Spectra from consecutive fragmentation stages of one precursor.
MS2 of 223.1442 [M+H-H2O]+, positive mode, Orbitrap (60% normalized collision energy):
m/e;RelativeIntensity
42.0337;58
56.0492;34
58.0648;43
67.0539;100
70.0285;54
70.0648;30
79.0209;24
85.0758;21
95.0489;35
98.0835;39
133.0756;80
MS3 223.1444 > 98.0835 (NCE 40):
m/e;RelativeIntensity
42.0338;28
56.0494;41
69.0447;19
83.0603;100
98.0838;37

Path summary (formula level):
C12H19N2O2+ -(C7H9O2)-> C5H10N2+
1. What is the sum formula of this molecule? C12H20N2O3
2. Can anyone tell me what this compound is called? (1R,3R)-2,2-dimethyl-3-(4-methylpiperazine-1-carbonyl)cyclopropane-1-carboxylic acid
3. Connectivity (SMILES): C1(C(=O)O)C(C(=O)N2CCN(C)CC2)C1(C)C
